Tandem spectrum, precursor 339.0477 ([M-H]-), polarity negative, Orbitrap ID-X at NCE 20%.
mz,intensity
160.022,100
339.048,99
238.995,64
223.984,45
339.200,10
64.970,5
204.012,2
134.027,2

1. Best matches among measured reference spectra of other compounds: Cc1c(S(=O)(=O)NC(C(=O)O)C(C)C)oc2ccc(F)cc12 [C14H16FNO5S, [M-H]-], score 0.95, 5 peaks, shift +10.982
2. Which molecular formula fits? C14H16N2O4S2
3. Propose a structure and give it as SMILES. n1cc(S(=O)(=O)NC(C(=O)O)C(C)C)sc1-c1ccccc1
